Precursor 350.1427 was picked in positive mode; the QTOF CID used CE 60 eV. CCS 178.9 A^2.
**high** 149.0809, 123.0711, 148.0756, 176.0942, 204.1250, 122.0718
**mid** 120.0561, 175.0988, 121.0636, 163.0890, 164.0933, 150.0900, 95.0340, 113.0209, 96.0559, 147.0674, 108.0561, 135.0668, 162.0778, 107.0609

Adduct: [M+H]+
Formula: C16H17F2N5O2
Smiles: CCc1cc(NCC(O)COc2ccc(F)c(F)c2)n2ncnc2n1
Name: 1-(3,4-difluorophenoxy)-3-({5-ethyl-[1,2,4]triazolo[1,5-a]pyrimidin-7-yl}amino)propan-2-ol
